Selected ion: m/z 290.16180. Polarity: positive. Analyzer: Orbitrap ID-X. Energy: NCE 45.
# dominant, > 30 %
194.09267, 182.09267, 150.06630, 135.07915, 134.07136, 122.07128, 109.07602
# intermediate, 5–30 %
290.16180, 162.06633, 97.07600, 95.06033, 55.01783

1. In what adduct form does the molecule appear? [M+H]+
2. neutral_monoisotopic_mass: 289.1539
3. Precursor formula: C14H20N5O2+
4. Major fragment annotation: 194.09267 C9H12N3O2+, 182.09267 C8H12N3O2+, 134.07136 C7H8N3+, 122.07128 C6H8N3+, 109.07602 C6H9N2+
5. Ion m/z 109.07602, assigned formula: C6H9N2+
6. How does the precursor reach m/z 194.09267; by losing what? C5H8N2
7. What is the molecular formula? C14H19N5O2
8. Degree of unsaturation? 8
9. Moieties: ester; methoxy; pyrazole
10. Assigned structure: COC(=O)C1CCc2nnc(Cn3nc(C)cc3C)n2C1
